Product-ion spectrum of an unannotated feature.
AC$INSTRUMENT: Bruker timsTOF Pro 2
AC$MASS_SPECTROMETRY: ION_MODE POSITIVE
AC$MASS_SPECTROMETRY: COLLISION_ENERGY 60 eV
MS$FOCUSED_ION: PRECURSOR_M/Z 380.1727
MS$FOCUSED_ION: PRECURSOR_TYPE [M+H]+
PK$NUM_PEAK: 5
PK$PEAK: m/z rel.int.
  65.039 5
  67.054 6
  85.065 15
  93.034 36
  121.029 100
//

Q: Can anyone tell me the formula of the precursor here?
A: C20H22N5O3+
Q: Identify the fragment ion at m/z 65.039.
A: C5H5+
Q: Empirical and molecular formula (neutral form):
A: C20H21N5O3
Q: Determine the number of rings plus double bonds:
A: 13
Q: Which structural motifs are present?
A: amide; benzene ring; pyrazole
Q: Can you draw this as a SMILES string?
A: Cc1ccc(-n2nccc2NC(=O)c2ccc(OCC3CCCO3)cc2)nn1
